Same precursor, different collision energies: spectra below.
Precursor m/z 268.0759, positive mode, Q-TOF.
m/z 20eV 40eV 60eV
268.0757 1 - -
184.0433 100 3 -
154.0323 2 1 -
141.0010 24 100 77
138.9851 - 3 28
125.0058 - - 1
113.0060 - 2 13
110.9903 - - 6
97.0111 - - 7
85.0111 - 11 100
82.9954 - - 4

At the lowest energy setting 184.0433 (C8H10NO2S+) is the base peak; at the highest, 85.0111 (C4H5S+) is.
Adduct	[M+H]+
Fragments	184.0433 C8H10NO2S+; 141.0010 C6H5O2S+; 138.9851 C6H3O2S+; 113.0060 C5H5OS+; 85.0111 C4H5S+
Formula	C11H13N3O3S
Smiles	Cc1noc(CN(C)Cc2ccsc2C(=O)O)n1
Name	3-({methyl[(3-methyl-1,2,4-oxadiazol-5-yl)methyl]amino}methyl)thiophene-2-carboxylic acid
